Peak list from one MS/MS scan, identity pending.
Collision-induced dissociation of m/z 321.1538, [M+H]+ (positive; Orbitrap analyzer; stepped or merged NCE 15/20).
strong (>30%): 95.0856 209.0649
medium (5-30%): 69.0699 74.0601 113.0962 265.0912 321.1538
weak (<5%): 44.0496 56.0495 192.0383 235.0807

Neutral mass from [M+H]+: 321.1538 - 1.0073 = 320.1465 Da.
At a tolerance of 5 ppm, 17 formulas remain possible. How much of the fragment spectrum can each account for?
C14H23F2N2O2P 0.0 ppm, 100%
C13H19F3N4O2 +1.6 ppm, 100%
C11H16N10O2 +2.4 ppm, 100%
C11H24N6OS2 +3.8 ppm, 100%
Fragment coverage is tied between C13H19F3N4O2 and C11H16N10O2; the assignment is C13H19F3N4O2 (+1.6 ppm, RDBE 5).
Here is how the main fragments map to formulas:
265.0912 C9H12F3N4O2+, loss of C4H8
209.0649 C6H8F3N4O+, loss of C7H12O
113.0962 C7H13O+, loss of C6H7F3N4O
95.0856 C7H11+, loss of C6H9F3N4O2
74.0601 C3H8NO+, loss of C10H12F3N3O
69.0699 C5H9+, loss of C8H11F3N4O2
Product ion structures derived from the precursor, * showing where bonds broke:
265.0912 *OCCC(*)NC(=O)Nc1cnn(CC(F)(F)F)c1
209.0649 *NC(=O)Nc1cnn(CC(F)(F)F)c1
113.0962 *C1CCOC(C)(C)C1
Structure: CC1(C)CC(NC(=O)Nc2cnn(CC(F)(F)F)c2)CCO1 (C13H19F3N4O2).
